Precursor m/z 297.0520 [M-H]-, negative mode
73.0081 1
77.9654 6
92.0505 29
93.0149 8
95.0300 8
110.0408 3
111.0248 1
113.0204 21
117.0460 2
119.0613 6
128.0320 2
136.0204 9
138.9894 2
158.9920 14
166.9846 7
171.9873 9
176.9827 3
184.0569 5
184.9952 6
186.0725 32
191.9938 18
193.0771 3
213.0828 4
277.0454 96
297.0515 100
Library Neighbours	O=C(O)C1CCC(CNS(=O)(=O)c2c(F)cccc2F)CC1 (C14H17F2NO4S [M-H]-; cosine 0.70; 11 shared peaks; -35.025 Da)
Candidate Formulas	C13H12F2N2O2S (+1.7 ppm), C10H11ClF4N4 (-5.2 ppm), C15H11ClN4O (-9.6 ppm); 60 CHNOPSFCl formulas within 10 ppm
Formula	C13H12F2N2O2S
Fragments	277.0454 C13H10FN2O2S-; 191.9938 C6H4F2NO2S-; 171.9873 C6H3FNO2S-; 158.9920 C6H4FO2S-; 113.0204 C6H3F2-; 95.0300 C6H4F-; 93.0149 C6H2F-; 92.0505 C6H6N-
Neutral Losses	FH (hydrogen fluoride) to 277.0454
Groups	sulfonamide; benzene ring; pyridine; aryl fluoride
Smiles	O=S(=O)(NCCc1cccnc1)c1cccc(F)c1F
Instrument	Bruker timsTOF Pro 2
Collision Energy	20/40/60 eV combined
Ccs	162.4
